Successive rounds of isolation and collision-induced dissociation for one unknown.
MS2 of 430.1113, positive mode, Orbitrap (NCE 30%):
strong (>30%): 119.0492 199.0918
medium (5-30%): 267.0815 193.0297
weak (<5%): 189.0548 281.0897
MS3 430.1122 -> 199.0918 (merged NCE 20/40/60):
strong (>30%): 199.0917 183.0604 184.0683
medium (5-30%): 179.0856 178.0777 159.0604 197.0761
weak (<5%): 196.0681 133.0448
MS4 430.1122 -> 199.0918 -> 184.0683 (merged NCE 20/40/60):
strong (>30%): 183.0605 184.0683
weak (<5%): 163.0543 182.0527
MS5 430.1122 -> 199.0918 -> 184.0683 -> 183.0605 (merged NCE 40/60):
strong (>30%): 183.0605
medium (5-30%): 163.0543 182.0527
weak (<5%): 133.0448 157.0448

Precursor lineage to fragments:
C22H21FNO5S+ -(C8H9NO5S)-> C14H12F+ -(CH3)-> C13H9F+ -(H)-> C13H8F+
What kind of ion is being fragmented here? [M+H]+. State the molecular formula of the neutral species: C22H20FNO5S. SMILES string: Cc1ccc(C(O)=C2C(=O)C(=O)N(C3CCS(=O)(=O)C3)C2c2ccccc2F)cc1.
